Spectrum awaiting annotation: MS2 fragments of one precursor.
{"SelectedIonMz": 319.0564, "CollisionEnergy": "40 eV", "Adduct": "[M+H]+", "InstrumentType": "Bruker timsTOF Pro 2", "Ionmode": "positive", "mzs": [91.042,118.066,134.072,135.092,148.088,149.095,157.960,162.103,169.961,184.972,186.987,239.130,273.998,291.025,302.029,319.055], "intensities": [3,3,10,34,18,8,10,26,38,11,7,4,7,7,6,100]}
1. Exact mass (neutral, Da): 318.0480
2. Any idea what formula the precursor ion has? C14H16BrN4+
3. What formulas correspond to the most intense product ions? 184.972 C6H6BrN2+, 169.961 C6H5BrN+, 162.103 C9H12N3+, 148.088 C8H10N3+, 135.092 C8H11N2+
4. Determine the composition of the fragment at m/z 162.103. C9H12N3+
5. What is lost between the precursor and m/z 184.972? C8H10N2
6. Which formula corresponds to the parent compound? C14H15BrN4
7. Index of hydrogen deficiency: 9
8. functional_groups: aniline nitrogen, pyridine, pyrimidine, aryl bromide
9. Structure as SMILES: n1ccc(Br)cc1CNc1ncnc2c1CCCC2
